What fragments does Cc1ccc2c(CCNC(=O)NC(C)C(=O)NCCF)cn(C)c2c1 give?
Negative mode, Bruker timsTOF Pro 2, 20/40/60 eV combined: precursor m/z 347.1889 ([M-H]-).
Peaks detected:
113.072 19
113.077 11
113.082 11
124.052 14
133.078 74
159.058 7
213.104 11
284.141 100
297.171 34
327.182 45
347.188 12
